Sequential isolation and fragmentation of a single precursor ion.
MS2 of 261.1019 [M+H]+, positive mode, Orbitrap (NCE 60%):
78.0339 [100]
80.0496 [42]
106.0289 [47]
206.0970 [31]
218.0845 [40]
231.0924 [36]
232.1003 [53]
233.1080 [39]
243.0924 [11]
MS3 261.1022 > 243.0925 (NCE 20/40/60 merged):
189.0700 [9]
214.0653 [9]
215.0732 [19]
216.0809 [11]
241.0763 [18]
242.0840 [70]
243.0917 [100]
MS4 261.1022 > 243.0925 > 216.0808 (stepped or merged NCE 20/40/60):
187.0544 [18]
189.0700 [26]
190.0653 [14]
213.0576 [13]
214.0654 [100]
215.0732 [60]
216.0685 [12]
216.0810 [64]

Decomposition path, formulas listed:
C17H13N2O+ -(H2O)-> C17H11N2+ -(CHN)-> C16H10N+
{"formula": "C17H12N2O", "class": "Organoheterocyclic compounds / Quinolines and derivatives", "smiles": "c1cnccc1C(=O)C=Cc1ccc2ccccc2n1"}
